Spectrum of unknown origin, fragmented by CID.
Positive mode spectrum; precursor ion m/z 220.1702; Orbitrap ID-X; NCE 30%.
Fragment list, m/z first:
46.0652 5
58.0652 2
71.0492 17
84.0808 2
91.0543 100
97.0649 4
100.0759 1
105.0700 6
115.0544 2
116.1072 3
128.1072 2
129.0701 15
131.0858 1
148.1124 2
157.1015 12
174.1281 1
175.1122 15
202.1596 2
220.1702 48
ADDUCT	[M+H]+
FORMULA	C14H21NO
NAME	Zylofuramine
SMILES	CCNC(Cc1ccccc1)C1CCCO1
